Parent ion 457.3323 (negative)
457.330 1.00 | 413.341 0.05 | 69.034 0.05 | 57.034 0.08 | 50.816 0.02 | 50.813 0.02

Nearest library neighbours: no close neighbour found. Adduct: [M-H]-. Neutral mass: 458.3396. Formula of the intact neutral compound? C29H46O4. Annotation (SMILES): CC(=O)C1CCC2(C(=O)O)CCC3(C)C(CCC4C5(C)CCC(O)C(C)(C)C5CCC43C)C12. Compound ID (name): Platanic acid. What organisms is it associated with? Melaleuca ericifolia, Melaleuca leucadendra. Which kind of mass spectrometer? Orbitrap ID-X. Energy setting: NCE 20/60 merged.
